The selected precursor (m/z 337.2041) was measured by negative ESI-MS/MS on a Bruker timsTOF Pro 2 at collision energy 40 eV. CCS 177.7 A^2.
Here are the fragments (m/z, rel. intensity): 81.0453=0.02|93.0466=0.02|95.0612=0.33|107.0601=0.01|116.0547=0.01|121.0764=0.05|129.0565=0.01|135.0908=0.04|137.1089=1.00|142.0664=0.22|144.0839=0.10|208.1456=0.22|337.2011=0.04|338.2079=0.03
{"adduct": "[M-H]-", "candidate_formulas": "C20H26N4O (+2.1 ppm), C10H24F2N10O (+3.3 ppm), C20H34S2 (+3.5 ppm); 24 CHNOPSFCl formulas within 10 ppm", "formula": "C20H26N4O", "smiles": "CC(C)C(CNC(=O)CCc1c[nH]c2ccccc12)c1ccnn1C"}
